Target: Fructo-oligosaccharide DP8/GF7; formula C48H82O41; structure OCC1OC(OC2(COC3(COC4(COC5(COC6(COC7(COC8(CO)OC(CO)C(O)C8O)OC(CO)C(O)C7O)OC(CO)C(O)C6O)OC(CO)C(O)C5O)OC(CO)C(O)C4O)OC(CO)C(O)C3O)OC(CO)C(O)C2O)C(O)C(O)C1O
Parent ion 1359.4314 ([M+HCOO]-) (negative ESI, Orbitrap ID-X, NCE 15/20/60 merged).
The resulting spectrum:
tall | 59.013 71.013 89.024 101.024 113.024
medium | 85.029 179.056
